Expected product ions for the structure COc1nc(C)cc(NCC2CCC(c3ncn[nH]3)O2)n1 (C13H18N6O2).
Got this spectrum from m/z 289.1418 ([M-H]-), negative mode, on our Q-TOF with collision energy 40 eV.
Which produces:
82.039	4 "C3H4N3-"
96.020	12 "C3H2N3O-"
108.056	100 "C5H6N3-"
120.057	5 "C6H6N3-"
123.043	7
138.068	19 "C6H8N3O-"
161.058	3
164.085	7 "C8H10N3O-"
190.101	3
CCS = 179.6
